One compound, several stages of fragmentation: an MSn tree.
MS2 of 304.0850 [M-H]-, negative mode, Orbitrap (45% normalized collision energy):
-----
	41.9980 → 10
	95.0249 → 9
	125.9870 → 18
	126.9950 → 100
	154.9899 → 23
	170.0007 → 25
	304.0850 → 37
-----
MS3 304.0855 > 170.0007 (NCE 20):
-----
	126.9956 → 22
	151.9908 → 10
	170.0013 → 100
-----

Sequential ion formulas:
C15H15ClN3O2- -(C8H10N2)-> C7H5ClNO2-
Empirical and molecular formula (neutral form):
C15H16ClN3O2
Connectivity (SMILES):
Cn1ncc2c1CCCN(C(=O)c1ccc(Cl)cc1O)C2
